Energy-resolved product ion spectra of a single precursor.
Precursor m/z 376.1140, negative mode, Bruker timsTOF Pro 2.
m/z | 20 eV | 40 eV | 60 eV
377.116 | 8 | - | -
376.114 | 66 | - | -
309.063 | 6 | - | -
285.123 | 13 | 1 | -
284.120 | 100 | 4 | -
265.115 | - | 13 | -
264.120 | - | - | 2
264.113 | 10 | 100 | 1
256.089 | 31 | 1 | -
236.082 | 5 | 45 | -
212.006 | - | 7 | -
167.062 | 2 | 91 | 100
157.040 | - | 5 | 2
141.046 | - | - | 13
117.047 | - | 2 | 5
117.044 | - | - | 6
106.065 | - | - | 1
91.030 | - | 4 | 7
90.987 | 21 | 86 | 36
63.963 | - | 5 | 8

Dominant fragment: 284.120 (C16H15FN3O-) at low energy, 167.062 (C11H7N2-) at high energy.
{"adduct": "[M-H]-", "fragments": "284.120 C16H15FN3O-; 264.113 C16H14N3O-; 256.089 C14H11FN3O-; 236.082 C14H10N3O-; 167.062 C11H7N2-; 141.046 C9H5N2-; 90.987 C2H3O2S-", "formula": "C18H20FN3O3S", "smiles": "CC1(C)CN(C(=O)c2cccnc2Nc2ccccc2F)CCS1(=O)=O"}
